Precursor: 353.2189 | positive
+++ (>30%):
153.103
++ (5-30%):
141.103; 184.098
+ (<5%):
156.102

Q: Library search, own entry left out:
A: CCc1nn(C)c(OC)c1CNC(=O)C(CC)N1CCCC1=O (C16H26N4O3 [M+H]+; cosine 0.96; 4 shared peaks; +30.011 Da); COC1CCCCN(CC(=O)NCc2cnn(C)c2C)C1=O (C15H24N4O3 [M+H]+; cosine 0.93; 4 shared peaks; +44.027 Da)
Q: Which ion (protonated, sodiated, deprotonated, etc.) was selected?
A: [M+H]+
Q: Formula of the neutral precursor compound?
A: C17H28N4O4
Q: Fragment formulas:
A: 184.098 C9H14NO3+; 153.103 C8H13N2O+; 141.103 C7H13N2O+
Q: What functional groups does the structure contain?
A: amide, lactam, methoxy, pyrazole
Q: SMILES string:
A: CCc1nn(C)c(OC)c1CNC(=O)CN1CCCCC(OC)C1=O
Q: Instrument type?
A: Bruker timsTOF Pro 2
Q: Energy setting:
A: 20 eV
Q: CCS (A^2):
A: 177.4
